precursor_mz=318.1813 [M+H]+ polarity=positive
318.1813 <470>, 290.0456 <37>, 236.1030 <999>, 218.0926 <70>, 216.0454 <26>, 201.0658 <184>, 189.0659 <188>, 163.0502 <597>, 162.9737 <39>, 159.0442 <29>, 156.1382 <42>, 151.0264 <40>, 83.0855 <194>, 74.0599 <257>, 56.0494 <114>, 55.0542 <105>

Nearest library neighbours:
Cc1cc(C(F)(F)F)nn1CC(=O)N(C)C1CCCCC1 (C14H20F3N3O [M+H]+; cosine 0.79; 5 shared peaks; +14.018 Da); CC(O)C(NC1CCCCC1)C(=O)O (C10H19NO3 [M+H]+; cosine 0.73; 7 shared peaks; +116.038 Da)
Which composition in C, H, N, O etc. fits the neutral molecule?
C17H23N3O3
Write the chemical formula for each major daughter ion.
236.1030 C11H14N3O3+; 189.0659 C10H9N2O2+; 163.0502 C8H7N2O2+; 83.0855 C6H11+; 74.0599 C3H8NO+
Index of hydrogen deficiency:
8
Molecular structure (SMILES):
OC(CNC1CCCCC1)COc1ccc(-c2nnco2)cc1
Which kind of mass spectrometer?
Orbitrap ID-X
Which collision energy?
NCE 30%
